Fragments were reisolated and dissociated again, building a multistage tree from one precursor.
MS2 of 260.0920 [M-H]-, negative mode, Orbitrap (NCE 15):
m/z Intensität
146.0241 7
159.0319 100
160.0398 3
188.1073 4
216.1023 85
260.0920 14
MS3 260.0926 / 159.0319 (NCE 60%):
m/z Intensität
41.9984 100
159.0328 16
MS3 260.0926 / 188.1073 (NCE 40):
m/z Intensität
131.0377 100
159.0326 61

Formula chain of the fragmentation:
C14H14NO4-, minus C5H9O2 gives C9H5NO2-
C14H14NO4-, minus C2O3 gives C12H14NO-
{"formula": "C14H15NO4", "smiles": "c1cccc2c1C(=O)N(C(CCCC)C(=O)O)C2=O"}
